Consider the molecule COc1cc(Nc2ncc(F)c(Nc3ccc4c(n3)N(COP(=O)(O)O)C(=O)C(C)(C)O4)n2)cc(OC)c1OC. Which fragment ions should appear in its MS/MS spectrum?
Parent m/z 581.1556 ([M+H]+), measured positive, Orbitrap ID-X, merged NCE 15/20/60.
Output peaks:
≤ 5 %: 240.0881,310.0931,340.1401,344.1025,347.0883,415.1156,435.1219. 5–30 %: 405.1316,425.1373,433.1263,453.1323. > 30 %: 483.1782.
